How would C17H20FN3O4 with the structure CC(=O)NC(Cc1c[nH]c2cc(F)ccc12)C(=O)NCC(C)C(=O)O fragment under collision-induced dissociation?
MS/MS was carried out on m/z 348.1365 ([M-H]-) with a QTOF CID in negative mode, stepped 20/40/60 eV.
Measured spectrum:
73.0397,92; 97.0398,54 C4H5N2O-; 98.0238,26 C4H4NO2-; 102.0553,114 C4H8NO2-; 115.0507,227 C4H7N2O2-; 134.0406,61 C8H5FN-; 160.0566,49 C10H7FN-; 201.0880,153 C8H13N2O4-; 203.0623,37 C11H8FN2O-; 262.1001,355 C13H13FN3O2-; 348.1371,999 C17H19FN3O4-
CCS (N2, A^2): 173.9
